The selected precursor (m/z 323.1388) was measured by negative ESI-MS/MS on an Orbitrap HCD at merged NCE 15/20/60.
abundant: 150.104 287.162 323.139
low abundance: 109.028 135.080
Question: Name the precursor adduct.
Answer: [M+Cl]-
Question: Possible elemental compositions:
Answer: C19H22F2 (+1.5 ppm), C14H20N6O (-1.6 ppm), C16H23F3O (-2.4 ppm), C9H20F4N6 (+2.9 ppm), C13H24N2O5 (+3.0 ppm); 6 CHNOPSFCl formulas within 5 ppm
Question: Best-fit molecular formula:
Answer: C14H20N6O
Question: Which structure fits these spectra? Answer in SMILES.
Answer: Cn1cc(CNC(=O)Nc2cnc(C(C)(C)C)nc2)cn1
